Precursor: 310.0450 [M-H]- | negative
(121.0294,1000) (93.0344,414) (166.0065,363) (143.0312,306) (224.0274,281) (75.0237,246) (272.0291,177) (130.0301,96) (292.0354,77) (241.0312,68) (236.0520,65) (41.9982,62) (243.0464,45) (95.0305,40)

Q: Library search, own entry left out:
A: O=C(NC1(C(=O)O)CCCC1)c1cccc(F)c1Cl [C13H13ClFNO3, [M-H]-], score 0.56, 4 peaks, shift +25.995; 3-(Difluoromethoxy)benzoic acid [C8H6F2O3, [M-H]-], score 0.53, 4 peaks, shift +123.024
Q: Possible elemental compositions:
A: C15H12ClF2NO2 (-0.6 ppm), C13H8F3N3O3 (+1.6 ppm), C9H10N7O4P (-2.9 ppm), C18H14ClNS (-4.1 ppm); 33 CHNOPSFCl formulas within 5 ppm
Q: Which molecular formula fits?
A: C15H12ClF2NO2
Q: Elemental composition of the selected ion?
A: C15H11ClF2NO2-
Q: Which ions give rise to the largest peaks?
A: 224.0274 C14H7ClN-, 166.0065 C8H5ClNO-, 143.0312 C7H5F2O-, 121.0294 C7H5O2-, 93.0344 C6H5O-
Q: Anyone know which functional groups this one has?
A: amide; benzene ring; aryl chloride
Q: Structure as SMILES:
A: Cc1ccc(Cl)cc1NC(=O)c1ccc(OC(F)F)cc1
Q: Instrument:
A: Orbitrap ID-X
Q: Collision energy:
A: NCE 60%
